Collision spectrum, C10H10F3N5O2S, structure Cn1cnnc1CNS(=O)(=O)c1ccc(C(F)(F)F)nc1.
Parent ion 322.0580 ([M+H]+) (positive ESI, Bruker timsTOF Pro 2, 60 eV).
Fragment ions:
```text
	(84.056, 536)
	(96.025, 229)
	(96.056, 245)
	(97.051, 531)
	(126.015, 336)
	(127.023, 345)
	(146.022, 1000)
	(147.030, 899)
```
CCS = 171.1
